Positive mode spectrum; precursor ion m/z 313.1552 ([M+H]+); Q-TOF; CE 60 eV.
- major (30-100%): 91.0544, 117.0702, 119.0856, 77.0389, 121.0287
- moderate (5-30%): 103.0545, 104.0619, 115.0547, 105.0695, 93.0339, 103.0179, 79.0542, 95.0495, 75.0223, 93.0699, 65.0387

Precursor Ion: C18H21N2O3+
Fragments: 121.0287 C7H5O2+; 119.0856 C9H11+; 117.0702 C9H9+; 115.0547 C9H7+; 104.0619 C8H8+; 103.0545 C8H7+; 91.0544 C7H7+; 77.0389 C6H5+
Diagnostic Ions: 91.0544 = benzyl/tropylium; 77.0389 = phenyl
Formula: C18H20N2O3
Rdbe: 10
Smiles: N(CCc1ccccc1C)C(=O)COc1ccc(C(N)=O)cc1
